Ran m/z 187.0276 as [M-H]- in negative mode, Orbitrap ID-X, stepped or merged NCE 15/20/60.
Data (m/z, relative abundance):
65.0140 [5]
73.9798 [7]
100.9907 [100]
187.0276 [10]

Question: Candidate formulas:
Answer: C6H9N2O3P (-1.1 ppm), C5H5FN4O3 (+1.6 ppm), C7H9ClN2O2 (-2.0 ppm)
Question: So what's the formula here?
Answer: C7H9ClN2O2
Question: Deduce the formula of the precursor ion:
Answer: C7H8ClN2O2-
Question: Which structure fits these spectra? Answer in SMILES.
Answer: OC(=O)C(C)Cn1cc(Cl)cn1
